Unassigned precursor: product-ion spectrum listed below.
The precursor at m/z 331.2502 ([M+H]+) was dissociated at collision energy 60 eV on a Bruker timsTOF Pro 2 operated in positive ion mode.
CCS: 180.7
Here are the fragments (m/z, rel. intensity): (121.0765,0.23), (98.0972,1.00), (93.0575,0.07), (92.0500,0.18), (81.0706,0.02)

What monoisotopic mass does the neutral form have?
330.2420
Formula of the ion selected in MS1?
C19H31N4O+
Annotated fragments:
121.0765 C7H9N2+; 98.0972 C6H12N+; 93.0575 C6H7N+; 92.0500 C6H6N+
How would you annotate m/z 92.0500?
C6H6N+
Seeing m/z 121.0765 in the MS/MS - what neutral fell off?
C12H22N2O
Best-fit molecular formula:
C19H30N4O
Compute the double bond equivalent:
7
Functional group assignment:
amide; secondary amine; tertiary amine; pyridine
Name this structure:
2-[(azepan-4-yl)[(pyridin-2-yl)methyl]amino]-N-(cyclobutylmethyl)acetamide
Top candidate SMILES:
O=C(CN(Cc1ccccn1)C1CCCNCC1)NCC1CCC1
